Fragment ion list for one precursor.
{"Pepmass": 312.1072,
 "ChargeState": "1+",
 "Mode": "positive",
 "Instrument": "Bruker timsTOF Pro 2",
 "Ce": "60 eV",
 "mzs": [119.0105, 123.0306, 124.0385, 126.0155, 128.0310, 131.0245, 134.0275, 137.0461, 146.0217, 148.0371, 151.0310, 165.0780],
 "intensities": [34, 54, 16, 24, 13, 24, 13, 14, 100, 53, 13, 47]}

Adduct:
[M+H]+
What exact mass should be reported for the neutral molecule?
311.0994
Name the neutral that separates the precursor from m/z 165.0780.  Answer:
C6H4F3N
Which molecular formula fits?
C13H12F3N5O
Q: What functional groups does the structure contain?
amide; pyridine; trifluoromethyl
Please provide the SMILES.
O=C(Nc1nnc2n1CCCC2)c1ccncc1C(F)(F)F
